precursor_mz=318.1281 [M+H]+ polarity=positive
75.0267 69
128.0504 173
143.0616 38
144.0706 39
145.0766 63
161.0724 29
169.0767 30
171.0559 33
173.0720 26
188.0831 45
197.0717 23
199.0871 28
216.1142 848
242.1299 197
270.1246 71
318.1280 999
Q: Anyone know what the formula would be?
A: C16H19N3O2S
Q: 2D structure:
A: CCNC(=O)c1cc(NC(=O)C(C)SC)nc2ccccc12
Q: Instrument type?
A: Bruker timsTOF Pro 2
Q: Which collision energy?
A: 20/40/60 eV combined
Q: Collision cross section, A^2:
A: 179.3
